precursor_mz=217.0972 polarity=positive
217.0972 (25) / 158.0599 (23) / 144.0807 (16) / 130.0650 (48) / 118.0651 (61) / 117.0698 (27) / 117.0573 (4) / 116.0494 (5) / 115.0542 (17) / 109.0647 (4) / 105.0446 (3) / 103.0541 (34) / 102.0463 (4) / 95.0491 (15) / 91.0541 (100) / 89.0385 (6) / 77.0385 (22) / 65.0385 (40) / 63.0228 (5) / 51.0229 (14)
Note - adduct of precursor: [M+H]+. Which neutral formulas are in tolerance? C12H12N2O2 (+0.2 ppm), C9H16ClF3 (+3.1 ppm), C7H15F3N2S (-4.1 ppm), C7H13ClN6 (+4.2 ppm). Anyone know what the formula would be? C12H12N2O2. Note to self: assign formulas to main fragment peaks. 91.0541 C7H7+; 89.0385 C7H5+; 77.0385 C6H5+. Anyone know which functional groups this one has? carboxylic acid; benzene ring; imidazole. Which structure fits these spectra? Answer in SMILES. Cc1cccc(-c2nc(C(=O)O)c(C)[nH]2)c1. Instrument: Orbitrap ID-X, MSn scans merged into one pseudo-MS2. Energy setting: NCE 20/40/60 merged.
